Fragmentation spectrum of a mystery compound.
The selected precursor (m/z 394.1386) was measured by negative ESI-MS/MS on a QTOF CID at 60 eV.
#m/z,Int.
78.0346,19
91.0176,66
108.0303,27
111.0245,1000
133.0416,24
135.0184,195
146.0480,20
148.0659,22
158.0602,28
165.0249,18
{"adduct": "[M-H]-", "neutral_mass": "395.1457", "precursor_ion": "C19H19F3N3O3-", "fragments": "91.0176 C6H3O-", "formula": "C19H20F3N3O3", "rdbe": "10", "groups": "urea; benzene ring; pyridine; piperidine; aryl fluoride", "smiles": "O=C(Nc1cccnc1OCC(F)F)N1CCC(Oc2ccc(F)cc2)CC1"}
